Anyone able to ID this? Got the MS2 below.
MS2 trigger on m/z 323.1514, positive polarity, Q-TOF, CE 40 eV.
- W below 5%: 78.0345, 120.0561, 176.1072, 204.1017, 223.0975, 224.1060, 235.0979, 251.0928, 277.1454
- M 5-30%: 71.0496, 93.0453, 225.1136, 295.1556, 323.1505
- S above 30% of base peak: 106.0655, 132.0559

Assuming [M+H]+, subtracting the adduct gives 323.1514 - 1.0073 = 322.1441 Da for the neutral.
10 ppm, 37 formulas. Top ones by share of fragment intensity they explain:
C16H23N2O3P -1.6 ppm, 99%
C17H23ClN2O2 -2.1 ppm, 99%
C18H18N4O2 +3.6 ppm, 100%
C13H24FN2O4P -5.1 ppm, 95%
C11H15FN10O +8.4 ppm, 99%
Fragment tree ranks C18H18N4O2 first (+3.6 ppm, RDBE 12).
Diagnostic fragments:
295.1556 C17H19N4O+, loss of carbon monoxide (CO)
225.1136 C13H13N4+, loss of C5H6O2
132.0559 C7H6N3+, loss of C11H13NO2
120.0561 C6H6N3+, loss of C12H13NO2
106.0655 C7H8N+, loss of C11H11N3O2
78.0345 C5H4N+, loss of C13H15N3O2
71.0496 C4H7O+, loss of C14H12N4O
Substructures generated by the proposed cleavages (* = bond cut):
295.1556 *CCC(*)C(=O)Nc1ccc(Cc2nnc3ccccn23)cc1
225.1136 *Nc1ccc(Cc2nnc3ccccn23)cc1
132.0559 *Cc1nnc2ccccn12
120.0561 *c1nnc2ccccn12
These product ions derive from O=C(Nc1ccc(Cc2nnc3ccccn23)cc1)C1CCCO1, molecular formula C18H18N4O2.
